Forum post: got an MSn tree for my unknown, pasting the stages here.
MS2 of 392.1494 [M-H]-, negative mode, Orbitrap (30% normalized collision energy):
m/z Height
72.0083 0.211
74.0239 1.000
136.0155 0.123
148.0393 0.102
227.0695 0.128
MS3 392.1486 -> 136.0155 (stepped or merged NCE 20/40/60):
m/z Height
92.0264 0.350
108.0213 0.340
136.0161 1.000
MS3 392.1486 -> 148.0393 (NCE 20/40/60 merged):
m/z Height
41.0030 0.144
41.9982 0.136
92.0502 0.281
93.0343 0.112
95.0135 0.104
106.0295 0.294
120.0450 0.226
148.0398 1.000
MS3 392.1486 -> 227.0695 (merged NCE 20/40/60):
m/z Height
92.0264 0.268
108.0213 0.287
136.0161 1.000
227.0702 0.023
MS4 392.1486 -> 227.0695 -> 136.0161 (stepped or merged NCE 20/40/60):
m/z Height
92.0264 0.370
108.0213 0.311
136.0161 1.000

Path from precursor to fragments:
C23H22NO5- -(C15H16O3)-> C8H6NO2-
Q: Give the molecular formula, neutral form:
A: C23H23NO5
Q: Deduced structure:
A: NC(C(=O)O)C(O)c1ccc(OCc2ccccc2)c(OCc2ccccc2)c1
